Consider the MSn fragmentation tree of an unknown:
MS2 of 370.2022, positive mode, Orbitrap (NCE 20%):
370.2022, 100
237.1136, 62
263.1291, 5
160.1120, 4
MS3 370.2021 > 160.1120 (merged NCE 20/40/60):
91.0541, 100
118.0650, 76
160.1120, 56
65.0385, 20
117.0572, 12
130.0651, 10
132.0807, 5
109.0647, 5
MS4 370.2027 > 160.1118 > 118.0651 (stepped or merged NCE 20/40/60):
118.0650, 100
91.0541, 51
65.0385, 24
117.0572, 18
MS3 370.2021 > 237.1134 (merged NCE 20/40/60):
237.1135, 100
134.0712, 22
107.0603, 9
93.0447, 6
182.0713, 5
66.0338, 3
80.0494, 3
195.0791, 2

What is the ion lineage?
C23H24N5+ -(C12H10N4)-> C11H14N+ -(C3H6)-> C8H8N+
C23H24N5+ -(C9H11N)-> C14H13N4+
Q: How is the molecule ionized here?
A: [M+H]+
Q: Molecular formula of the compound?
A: C23H23N5
Q: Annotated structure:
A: c1cnc(N2CCN(c3ccccc3C)CC2)c2cc(-c3ccccc3)nn12
Q: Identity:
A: 1-(2-METHYLPHENYL)-4-{2-PHENYLPYRAZOLO[1,5-A]PYRAZIN-4-YL}PIPERAZINE
